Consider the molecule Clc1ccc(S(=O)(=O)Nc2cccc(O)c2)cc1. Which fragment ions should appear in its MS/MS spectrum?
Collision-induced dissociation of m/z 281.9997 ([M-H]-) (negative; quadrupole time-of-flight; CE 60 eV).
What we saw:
TALL: 107.038 [C6H5NO-] / 108.046 [C6H6NO-]
MEDIUM: 66.035 / 67.019 / 111.000 [C6H4Cl-]
SHORT: 65.040 [C5H5-] / 90.034 [C6H4N-] / 111.005 / 150.010
CCS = 159.4
